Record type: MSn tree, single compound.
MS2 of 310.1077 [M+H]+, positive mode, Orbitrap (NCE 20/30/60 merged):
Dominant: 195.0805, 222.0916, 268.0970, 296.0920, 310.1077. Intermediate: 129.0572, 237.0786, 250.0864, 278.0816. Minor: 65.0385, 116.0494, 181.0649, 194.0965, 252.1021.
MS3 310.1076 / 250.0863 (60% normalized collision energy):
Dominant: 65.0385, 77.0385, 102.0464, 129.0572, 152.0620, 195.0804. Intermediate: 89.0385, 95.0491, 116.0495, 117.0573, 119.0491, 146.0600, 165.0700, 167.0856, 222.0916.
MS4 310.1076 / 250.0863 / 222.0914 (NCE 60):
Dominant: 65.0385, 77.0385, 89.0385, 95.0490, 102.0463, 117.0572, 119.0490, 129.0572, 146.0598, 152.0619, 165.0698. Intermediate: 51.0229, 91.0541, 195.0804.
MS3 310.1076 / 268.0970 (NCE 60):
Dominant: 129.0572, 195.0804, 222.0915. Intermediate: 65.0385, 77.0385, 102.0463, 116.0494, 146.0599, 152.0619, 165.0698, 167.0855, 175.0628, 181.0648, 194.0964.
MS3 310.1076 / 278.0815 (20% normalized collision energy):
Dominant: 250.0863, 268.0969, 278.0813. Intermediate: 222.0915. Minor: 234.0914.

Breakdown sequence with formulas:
C18H16NO4+, minus C2H4O2 gives C16H12NO2+, minus CO gives C15H12NO+
C18H16NO4+, minus C2H2O gives C16H14NO3+
C18H16NO4+, minus CH4O gives C17H12NO3+
{"formula": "C18H15NO4", "smiles": "c1(C(=O)OC)nc(C)c2cc(Oc3ccccc3)ccc2c1O"}
